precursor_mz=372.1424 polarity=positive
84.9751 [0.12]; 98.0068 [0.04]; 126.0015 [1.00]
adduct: [M+H]+
neutral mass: 371.1337
formula: C16H25N3O3S2
fragments: 126.0015 C5H4NOS+; 98.0068 C4H4NS+
rdbe: 6
groups: amide, sulfonamide
smiles: s1cc(C(=O)N2CCCC(N(C3CCC3)S(C)(=O)=O)CC2)c(C)n1
name: N-cyclobutyl-N-[1-(3-methyl-1,2-thiazole-4-carbonyl)azepan-4-yl]methanesulfonamide
instrument: Bruker timsTOF Pro 2
collision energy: 60 eV
